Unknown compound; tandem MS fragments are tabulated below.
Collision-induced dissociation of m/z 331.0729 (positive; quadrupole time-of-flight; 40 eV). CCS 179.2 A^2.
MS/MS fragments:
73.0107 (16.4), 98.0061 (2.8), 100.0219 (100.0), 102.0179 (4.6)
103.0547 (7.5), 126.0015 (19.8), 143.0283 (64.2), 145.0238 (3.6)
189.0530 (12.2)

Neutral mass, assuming [M+H]+: 331.0729 - 1.0073 = 330.0656 Da.
Mass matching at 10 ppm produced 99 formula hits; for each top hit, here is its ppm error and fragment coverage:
C7H13F3N8S2 -0.1 ppm, 100%
C9H11FN8O3S -0.8 ppm, 100%
C14H13F3N2O2S +1.9 ppm, 100%
C12H10N8O2S +2.7 ppm, 100%
Peak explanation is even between C14H13F3N2O2S and C7H13F3N8S2. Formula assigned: C14H13F3N2O2S (+1.9 ppm, RDBE 8).
Key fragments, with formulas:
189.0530 C9H8F3O+, loss of C5H6N2OS
103.0547 C8H7+, loss of C6H7F3N2O2S
100.0219 C4H6NS+, loss of C10H8F3NO2
Bond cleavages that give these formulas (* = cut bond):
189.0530 *C(C)c1ccc(OC(F)(F)F)cc1
103.0547 *c1ccc(C(*)C)cc1
100.0219 *c1scnc1C
Solution: 4-methyl-N-{1-[4-(trifluoromethoxy)phenyl]ethyl}-1,3-thiazole-5-carboxamide (C14H13F3N2O2S), SMILES FC(F)(F)Oc1ccc(C(C)NC(=O)c2scnc2C)cc1.
